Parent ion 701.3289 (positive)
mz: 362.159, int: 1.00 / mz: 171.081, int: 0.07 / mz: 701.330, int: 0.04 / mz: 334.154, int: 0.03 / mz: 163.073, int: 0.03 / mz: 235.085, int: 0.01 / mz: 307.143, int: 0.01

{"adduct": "[2M+Na]+", "neutral_mass": "339.1695", "formula": "C18H21N5O2", "groups": "methoxy, benzene ring", "smiles": "n1nc(N2CCCOCC2)n(Cc2ccc3cc(OC)ccc3c2)n1", "instrument": "Bruker timsTOF Pro 2", "collision_energy": "20/40/60 eV combined", "ccs": "259.9"}
